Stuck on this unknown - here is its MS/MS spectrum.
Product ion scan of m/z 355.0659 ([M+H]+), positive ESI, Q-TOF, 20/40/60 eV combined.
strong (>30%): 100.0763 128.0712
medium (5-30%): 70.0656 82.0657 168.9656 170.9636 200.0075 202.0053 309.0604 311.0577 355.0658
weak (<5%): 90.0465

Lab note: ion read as [M+H]+, so M = 355.0659 - 1.0073 = 354.0586 Da.
The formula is C15H19BrN2O3 (+2.0 ppm, RDBE 7).
Taking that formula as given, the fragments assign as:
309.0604 C14H18BrN2O+, loss of formic acid (or H2O + CO) (CH2O2)
200.0075 C8H11BrN+, loss of C7H9NO3
168.9656 C7H6Br+, loss of C8H14N2O3
128.0712 C6H10NO2+, loss of C9H10BrNO
100.0763 C5H10NO+, loss of C10H10BrNO2
82.0657 C5H8N+, loss of C10H12BrNO3
70.0656 C4H8N+, loss of C11H12BrNO3; pyrrolinium (proline/pyrrolidine immonium)
Substructure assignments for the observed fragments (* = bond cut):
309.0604 *C1CCCN1CC(=O)N(C)Cc1ccccc1Br
200.0075 *N(C)Cc1ccccc1Br
168.9656 *Cc1ccccc1Br
128.0712 *CN1CCCC1C(=O)O
ID: CN(Cc1ccccc1Br)C(=O)CN1CCCC1C(=O)O  FORMULA: C15H19BrN2O3
